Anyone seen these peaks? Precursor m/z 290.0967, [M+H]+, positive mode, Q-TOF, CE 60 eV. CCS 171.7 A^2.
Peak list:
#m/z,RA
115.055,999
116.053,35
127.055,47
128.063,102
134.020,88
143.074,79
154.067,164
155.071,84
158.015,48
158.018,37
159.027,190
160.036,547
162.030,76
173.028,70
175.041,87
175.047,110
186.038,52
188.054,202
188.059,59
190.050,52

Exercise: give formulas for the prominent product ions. 188.054 C11H10NS+, 160.036 C10H8S+, 159.027 C10H7S+
Loss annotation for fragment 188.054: C3H6N2O2
Elemental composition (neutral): C14H15N3O2S
Ring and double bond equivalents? 9
Elucidated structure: CNC(=O)NC(=O)CNc1cccc(-c2ccsc2)c1
